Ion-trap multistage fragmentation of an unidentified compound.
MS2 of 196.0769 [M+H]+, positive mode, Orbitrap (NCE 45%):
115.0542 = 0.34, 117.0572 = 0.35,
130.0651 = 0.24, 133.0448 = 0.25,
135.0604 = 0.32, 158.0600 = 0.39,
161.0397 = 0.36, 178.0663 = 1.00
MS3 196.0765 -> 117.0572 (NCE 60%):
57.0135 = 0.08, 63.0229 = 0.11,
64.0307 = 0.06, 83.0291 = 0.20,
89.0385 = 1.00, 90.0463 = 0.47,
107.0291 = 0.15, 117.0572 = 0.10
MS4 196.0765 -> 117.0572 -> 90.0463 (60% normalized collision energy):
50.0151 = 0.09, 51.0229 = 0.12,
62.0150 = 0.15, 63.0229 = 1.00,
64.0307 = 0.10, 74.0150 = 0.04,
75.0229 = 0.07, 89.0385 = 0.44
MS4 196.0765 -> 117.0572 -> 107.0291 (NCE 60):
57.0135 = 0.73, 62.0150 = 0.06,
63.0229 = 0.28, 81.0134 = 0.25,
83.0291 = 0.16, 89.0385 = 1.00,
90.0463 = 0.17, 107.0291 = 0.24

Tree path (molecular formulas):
C10H11FNO2+ -(C2H4FO2)-> C8H7N+ -(CHN)-> C7H6+
What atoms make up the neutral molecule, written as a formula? C10H10FNO2
Propose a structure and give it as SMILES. C(=O)(O)c1ccc(F)c2c1CNCC2
